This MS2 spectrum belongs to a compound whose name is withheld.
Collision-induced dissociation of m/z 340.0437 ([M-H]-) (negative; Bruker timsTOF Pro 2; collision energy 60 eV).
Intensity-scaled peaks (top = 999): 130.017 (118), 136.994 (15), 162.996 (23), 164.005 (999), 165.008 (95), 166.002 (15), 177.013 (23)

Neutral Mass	341.0504
Precursor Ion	C13H14N3O4S2-
Formula	C13H15N3O4S2
Rdbe	8
Groups	sulfone, methoxy, urea, benzene ring, thiazole
Smiles	COc1ccc2nc(NC(=O)NC3CCS(=O)(=O)C3)sc2c1
